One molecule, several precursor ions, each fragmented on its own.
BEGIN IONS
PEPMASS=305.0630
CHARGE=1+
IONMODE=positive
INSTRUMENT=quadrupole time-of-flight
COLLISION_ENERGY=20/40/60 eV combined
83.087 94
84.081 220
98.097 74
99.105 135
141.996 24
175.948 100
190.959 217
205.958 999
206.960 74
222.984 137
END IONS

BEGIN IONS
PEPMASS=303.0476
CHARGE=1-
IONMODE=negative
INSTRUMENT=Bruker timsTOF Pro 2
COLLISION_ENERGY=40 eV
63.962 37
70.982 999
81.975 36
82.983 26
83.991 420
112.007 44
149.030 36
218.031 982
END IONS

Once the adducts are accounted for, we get 304.0557 from 305.0630 as [M+H]+, 304.0549 from 303.0476 as [M-H]-.
Formula: C11H16N2O4S2
Fragments: from the [M-H]- precursor, 83.991 C3H2NS-, 81.975 C3NS-, 63.962 O2S-
Smiles: CCC1(CNS(=O)(=O)c2csnc2C(=O)OC)CC1
